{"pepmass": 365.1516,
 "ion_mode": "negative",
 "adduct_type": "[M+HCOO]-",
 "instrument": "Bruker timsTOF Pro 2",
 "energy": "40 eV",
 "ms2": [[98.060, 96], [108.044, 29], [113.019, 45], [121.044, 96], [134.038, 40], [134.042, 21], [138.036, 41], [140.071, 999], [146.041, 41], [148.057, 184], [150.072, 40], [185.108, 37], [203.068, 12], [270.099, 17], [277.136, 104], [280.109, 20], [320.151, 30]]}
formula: C17H21FN2O3
smiles: CC(=O)N1CCCC(O)(C(=O)N2CCc3cc(F)ccc3C2)C1
name: 1-[3-(6-fluoro-1,2,3,4-tetrahydroisoquinoline-2-carbonyl)-3-hydroxypiperidin-1-yl]ethan-1-one
